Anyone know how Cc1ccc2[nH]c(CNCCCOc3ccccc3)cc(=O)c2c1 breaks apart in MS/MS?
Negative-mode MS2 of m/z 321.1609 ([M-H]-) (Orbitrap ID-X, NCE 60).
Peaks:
+++, over 30%: m/z 93.0341 [C6H5O-]
++, 5 to 30%: m/z 44.9978; 158.0606 [C10H8NO-]; 171.0684 [C11H9NO-]
+, up to 5%: m/z 172.0760 [C11H10NO-]
